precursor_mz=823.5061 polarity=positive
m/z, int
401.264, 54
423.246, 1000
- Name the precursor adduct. [2M+Na]+
- Predicted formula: C21H32N6O2
- Deduce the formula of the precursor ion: C42H64N12NaO4+
- Instrument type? Bruker timsTOF Pro 2
- CE: 20 eV
- CCS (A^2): 274.7
